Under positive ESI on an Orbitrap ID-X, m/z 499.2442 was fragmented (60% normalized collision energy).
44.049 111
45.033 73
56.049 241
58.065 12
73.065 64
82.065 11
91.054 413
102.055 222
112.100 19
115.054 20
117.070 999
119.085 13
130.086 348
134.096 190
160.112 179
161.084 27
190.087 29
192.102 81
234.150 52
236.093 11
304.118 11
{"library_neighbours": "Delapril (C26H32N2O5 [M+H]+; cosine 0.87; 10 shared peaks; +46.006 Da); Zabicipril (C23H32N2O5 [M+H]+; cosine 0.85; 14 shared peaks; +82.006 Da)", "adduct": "[M+H]+", "neutral_mass": "498.2366", "formula": "C27H34N2O7", "fragments": "130.086 C6H12NO2+, 117.070 C9H9+, 91.054 C7H7+", "diagnostic_ions": "91.054 = benzyl/tropylium", "class": "Amino acids, peptides, and analogues", "smiles": "COc1cc2c(cc1OC)CC(C(=O)O)N(C(=O)C(C)NC(CCc1ccccc1)C(=O)OCC)C2", "name": "Moexipril"}
